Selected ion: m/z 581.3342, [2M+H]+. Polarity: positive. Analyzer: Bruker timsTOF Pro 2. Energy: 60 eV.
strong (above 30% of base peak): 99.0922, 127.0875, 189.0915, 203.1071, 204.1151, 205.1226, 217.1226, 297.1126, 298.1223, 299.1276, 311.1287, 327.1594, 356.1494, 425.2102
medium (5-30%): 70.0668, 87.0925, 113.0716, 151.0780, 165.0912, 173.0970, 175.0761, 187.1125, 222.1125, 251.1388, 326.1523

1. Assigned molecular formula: C16H22N2O3
2. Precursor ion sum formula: C32H45N4O6+
3. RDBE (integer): 7
4. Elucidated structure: CC=Cc1ccc(OCC(=O)N2CCC(N)C2)c(OC)c1
